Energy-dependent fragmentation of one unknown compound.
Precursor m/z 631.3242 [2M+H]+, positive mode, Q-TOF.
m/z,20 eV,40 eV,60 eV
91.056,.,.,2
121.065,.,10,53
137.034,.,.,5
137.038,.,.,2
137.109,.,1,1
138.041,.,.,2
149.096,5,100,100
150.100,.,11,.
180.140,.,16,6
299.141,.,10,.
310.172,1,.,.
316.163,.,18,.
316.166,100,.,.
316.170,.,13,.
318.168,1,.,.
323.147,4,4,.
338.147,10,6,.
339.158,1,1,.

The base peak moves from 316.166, C17H22N3O3+, at the lowest energy to 149.096, C10H13O+, at the highest.
1. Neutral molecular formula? C17H21N3O3
2. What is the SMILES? COc1ccc(CC(C)N(C)C(=O)c2cc(C(N)=O)c[nH]2)cc1
